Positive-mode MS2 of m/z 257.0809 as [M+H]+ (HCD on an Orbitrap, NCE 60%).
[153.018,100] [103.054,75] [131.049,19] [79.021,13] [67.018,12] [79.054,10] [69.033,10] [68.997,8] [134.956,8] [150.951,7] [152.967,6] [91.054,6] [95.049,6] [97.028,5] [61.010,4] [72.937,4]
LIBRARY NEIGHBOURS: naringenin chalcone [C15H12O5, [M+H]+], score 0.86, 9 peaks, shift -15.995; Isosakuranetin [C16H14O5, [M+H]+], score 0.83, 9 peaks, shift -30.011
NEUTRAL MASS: 256.0736
CANDIDATE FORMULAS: C15H12O4 (+0.3 ppm), C8H12N6O2S (-2.4 ppm), C16H8N4 (-5.0 ppm); 14 CHNOPSFCl formulas within 5 ppm
FORMULA: C15H12O4
FRAGMENTS: 153.018 C7H5O4+; 131.049 C9H7O+; 103.054 C8H7+
DIAGNOSTIC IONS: 91.054 = benzyl/tropylium
CLASS: Linear 1,3-diarylpropanoids
NP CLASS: Shikimates and Phenylpropanoids; Flavonoids
SMILES: O=C(C=Cc1ccccc1)c1c(O)cc(O)cc1O
NAME: Pinocembrin chalcone
REPORTED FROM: Populus szechuanica, Populus laurifolia, Piper lanceifolium, Helichrysum acutatum and others
